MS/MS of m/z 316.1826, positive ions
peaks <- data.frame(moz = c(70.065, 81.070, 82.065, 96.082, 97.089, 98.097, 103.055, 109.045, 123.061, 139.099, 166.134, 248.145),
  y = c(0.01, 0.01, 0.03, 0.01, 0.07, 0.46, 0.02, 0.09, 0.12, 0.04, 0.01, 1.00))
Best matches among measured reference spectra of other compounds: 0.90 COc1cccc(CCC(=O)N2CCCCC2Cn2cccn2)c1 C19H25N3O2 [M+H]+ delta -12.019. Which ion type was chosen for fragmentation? [M+H]+. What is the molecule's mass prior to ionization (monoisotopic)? 315.1747. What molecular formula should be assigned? C18H22FN3O. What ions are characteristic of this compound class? 109.045 = fluorobenzyl. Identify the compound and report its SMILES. O=C(CCc1ccccc1F)N1CCCCC1Cn1cccn1. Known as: 3-(2-fluorophenyl)-1-{2-[(1H-pyrazol-1-yl)methyl]piperidin-1-yl}propan-1-one. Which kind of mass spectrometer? Bruker timsTOF Pro 2. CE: 40 eV. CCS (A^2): 167.8.
